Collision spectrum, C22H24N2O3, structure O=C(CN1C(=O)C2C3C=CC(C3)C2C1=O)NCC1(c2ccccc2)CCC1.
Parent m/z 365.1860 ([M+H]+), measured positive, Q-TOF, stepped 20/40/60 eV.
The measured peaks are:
strong (>30%): 91.0546 299.1396 365.1867
medium (5-30%): 110.0240 145.1017 155.0458 176.0710
weak (<5%): 67.0543 117.0699 138.0192 162.1279 204.0661
Ion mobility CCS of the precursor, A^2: 186.2
